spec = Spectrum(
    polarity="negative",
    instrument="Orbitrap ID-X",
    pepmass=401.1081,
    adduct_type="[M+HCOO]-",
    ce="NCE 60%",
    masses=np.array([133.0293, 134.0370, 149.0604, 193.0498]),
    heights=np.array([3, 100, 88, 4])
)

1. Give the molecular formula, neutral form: C16H20O9
2. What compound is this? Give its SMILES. COc1ccc(C=CC(=O)O)c(OC2OC(CO)C(O)C(O)C2O)c1
3. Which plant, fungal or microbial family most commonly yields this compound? Asteraceae
